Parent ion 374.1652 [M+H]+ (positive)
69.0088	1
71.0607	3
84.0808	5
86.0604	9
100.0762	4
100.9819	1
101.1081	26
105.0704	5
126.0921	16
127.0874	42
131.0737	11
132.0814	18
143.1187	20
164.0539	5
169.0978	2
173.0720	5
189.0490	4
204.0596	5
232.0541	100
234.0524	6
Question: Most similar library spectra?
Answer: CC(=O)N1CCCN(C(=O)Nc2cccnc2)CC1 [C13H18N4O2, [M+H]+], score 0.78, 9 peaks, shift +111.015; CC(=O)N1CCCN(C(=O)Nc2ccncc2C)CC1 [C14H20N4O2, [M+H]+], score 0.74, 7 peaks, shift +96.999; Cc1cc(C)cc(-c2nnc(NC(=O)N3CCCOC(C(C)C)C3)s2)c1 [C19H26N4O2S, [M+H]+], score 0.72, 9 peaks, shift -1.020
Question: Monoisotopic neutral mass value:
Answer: 373.1572
Question: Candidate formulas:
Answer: C15H30ClFNO4P (-1.5 ppm), C18H23N5O2S (+1.8 ppm), C17H28Cl2F3N (+7.6 ppm); 75 CHNOPSFCl formulas within 10 ppm
Question: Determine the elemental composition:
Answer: C18H23N5O2S
Question: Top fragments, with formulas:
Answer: 232.0541 C11H10N3OS+, 127.0874 C6H11N2O+, 101.1081 C5H13N2+
Question: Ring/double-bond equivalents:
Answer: 10
Question: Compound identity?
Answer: 4-acetyl-N-[5-(3,5-dimethylphenyl)-1,3,4-thiadiazol-2-yl]-2-methylpiperazine-1-carboxamide
Question: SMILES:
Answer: CC(=O)N1CCN(C(=O)Nc2nnc(-c3cc(C)cc(C)c3)s2)C(C)C1
Question: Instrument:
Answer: Bruker timsTOF Pro 2
Question: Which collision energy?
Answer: 40 eV
Question: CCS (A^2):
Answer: 198.0
